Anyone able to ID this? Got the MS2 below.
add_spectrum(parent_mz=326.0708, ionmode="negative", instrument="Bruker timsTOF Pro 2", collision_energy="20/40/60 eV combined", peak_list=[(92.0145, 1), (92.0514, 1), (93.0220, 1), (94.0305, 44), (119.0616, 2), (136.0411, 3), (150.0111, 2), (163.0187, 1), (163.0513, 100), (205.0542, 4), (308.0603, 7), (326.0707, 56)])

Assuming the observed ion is [M-H]-, M is 326.0708 + 1.0073 = 327.0781 Da.
Got 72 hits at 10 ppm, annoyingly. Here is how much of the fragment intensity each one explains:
C17H14ClN3O2 +1.9 ppm, 100%
C16H14N3O3P +2.4 ppm, 100%
C15H13N5O2S -2.8 ppm, 100%
Although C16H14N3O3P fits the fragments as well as C17H14ClN3O2 does, the formula is C17H14ClN3O2 (+1.9 ppm, RDBE 12).
Interpreting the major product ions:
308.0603 C17H11ClN3O-, loss of water (H2O)
205.0542 C11H10ClN2-, loss of C6H3NO2
163.0513 C8H7N2O2-, loss of C9H6ClN
136.0411 C7H6NO2-, loss of C10H7ClN2
94.0305 C5H4NO-, loss of C12H9ClN2O
Substructures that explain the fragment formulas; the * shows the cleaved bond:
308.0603 *c1ncccc1C(=O)N1CCn2c(cc3ccc(Cl)cc32)C1
205.0542 *N1CCn2c(cc3ccc(Cl)cc32)C1
94.0305 *c1cccnc1O
Final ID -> O=C(c1cccnc1O)N1CCn2c(cc3ccc(Cl)cc32)C1 | C17H14ClN3O2
